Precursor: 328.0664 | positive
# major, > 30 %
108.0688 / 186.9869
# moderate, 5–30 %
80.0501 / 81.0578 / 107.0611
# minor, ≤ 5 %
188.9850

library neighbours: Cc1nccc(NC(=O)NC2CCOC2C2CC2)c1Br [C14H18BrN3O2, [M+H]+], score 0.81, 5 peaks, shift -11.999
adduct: [M+H]+
formula: C13H18BrN3O2
smiles: COCC1(NC(=O)Nc2ccnc(C)c2Br)CCC1
instrument: Bruker timsTOF Pro 2
collision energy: 60 eV
ccs: 164.4
